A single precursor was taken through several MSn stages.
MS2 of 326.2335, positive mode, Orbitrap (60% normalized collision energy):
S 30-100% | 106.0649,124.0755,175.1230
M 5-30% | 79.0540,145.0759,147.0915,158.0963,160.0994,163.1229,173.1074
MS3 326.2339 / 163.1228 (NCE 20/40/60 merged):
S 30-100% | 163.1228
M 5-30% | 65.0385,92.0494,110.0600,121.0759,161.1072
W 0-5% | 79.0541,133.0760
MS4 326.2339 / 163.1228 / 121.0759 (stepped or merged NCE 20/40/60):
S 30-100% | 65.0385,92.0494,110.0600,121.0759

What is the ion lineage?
C19H28N5+, minus C9H13N3 gives C10H15N2+, minus C3H6 gives C7H9N2+
{"adduct": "[M+H]+", "formula": "C19H27N5", "smiles": "Cc1ccc(CNc2nccc(C(C)(C)C)n2)c(N2CCCC2)n1"}
